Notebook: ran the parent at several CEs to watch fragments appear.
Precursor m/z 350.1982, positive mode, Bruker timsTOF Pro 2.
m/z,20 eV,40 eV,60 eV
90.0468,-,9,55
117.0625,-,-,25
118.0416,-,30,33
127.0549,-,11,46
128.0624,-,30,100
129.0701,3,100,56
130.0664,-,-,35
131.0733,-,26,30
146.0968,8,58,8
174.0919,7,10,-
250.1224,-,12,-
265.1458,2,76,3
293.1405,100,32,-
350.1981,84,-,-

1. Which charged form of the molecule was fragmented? [M+H]+
2. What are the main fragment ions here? 293.1405 C17H17N4O+, 265.1458 C16H17N4+, 146.0968 C10H12N+, 131.0733 C9H9N+, 130.0664 C9H8N+, 90.0468 C7H6+
3. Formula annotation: C20H23N5O
4. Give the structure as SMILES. CCc1nnc(NCc2ccc(C(=O)NC3CC3)cc2)c(C#N)c1CC
